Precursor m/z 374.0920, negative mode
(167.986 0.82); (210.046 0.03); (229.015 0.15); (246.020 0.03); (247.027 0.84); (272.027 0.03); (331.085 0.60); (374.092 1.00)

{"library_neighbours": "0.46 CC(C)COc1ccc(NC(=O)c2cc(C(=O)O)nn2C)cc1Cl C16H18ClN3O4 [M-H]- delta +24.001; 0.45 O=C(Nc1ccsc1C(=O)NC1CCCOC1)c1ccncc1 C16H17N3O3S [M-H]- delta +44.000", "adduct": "[M-H]-", "formula": "C18H18ClN3O4", "fragments": "331.085 C17H16ClN2O3-, 247.027 C12H8ClN2O2-, 167.986 C7H3ClNO2-", "neutral_losses": "CHNO (isocyanic acid) to 331.085", "smiles": "NC(=O)c1cccc(C(=O)Nc2cc(Cl)ccc2OCC2CCCO2)n1", "instrument": "Bruker timsTOF Pro 2", "collision_energy": "20/40/60 eV combined", "ccs": "206.9"}
